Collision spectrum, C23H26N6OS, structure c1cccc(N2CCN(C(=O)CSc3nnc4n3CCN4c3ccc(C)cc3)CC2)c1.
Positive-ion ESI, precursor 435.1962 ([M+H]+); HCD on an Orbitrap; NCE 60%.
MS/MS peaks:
- 56.0494, 4 C3H6N+
- 106.0650, 5 C7H8N+
- 120.0808, 5 C8H10N+
- 132.0807, 11 C9H10N+
- 158.0839, 16 C10H10N2+
- 159.0917, 10 C10H11N2+
- 160.0996, 5 C10H12N2+
- 161.1074, 5 C10H13N2+
- 162.0372, 37
- 174.0373, 10
- 175.0325, 7
- 176.0530, 5
- 201.1137, 10 C11H13N4+
- 203.0640, 100 C11H11N2S+
- 245.0857, 7 C12H13N4S+
- 273.0811, 21 C13H13N4OS+
